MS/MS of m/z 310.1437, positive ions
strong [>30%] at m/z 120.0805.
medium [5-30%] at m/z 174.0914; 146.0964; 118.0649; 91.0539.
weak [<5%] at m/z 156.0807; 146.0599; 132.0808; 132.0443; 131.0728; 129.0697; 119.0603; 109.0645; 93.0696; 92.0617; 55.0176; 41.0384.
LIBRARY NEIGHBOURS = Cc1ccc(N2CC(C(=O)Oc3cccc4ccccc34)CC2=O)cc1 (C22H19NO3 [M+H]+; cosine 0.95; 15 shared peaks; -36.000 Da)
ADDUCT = [M+H]+
FORMULA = C19H19NO3
SMILES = Cc1ccc(OC(=O)C2CC(=O)N(c3ccc(C)cc3)C2)cc1
INSTRUMENT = Orbitrap ID-X
COLLISION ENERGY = 60% (normalized)
